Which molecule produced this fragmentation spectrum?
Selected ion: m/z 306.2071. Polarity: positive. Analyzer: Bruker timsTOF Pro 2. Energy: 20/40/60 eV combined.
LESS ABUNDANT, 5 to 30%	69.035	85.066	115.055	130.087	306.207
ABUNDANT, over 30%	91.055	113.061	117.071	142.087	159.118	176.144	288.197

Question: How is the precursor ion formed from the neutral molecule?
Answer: [M+H]+
Question: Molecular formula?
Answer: C18H27NO3
Question: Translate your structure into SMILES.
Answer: CC1OCCC1C(=O)NCC(C)(Cc1ccccc1)C(C)O
